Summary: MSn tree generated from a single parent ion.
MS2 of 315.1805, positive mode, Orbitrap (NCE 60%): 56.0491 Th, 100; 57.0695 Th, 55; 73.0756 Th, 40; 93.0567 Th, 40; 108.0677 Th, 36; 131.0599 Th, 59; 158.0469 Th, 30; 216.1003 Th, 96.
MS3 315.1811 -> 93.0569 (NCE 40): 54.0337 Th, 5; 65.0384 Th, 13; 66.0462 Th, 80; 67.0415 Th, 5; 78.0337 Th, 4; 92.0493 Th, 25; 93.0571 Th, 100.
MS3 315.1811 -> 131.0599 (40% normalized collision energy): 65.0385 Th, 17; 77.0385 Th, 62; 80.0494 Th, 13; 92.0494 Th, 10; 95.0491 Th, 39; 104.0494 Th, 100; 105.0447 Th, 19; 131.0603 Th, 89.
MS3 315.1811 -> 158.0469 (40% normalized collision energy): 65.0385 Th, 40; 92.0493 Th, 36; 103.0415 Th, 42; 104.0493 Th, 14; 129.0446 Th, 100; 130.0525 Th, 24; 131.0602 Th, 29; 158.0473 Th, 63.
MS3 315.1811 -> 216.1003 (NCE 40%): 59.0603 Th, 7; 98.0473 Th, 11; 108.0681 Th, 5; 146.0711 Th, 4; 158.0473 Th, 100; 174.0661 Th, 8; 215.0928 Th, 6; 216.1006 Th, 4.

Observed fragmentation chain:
C17H23N4O2+ -(C11H16N3O2)-> C6H7N+
C17H23N4O2+ -(C9H16N2O2)-> C8H7N2+
C17H23N4O2+ -(C6H11O)-> C11H12N4O+
Adduct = [M+H]+
Formula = C17H22N4O2
Smiles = c1(OC)cc(Nc2ccc(NC(=O)CC(C)C)cc2)nc(C)n1
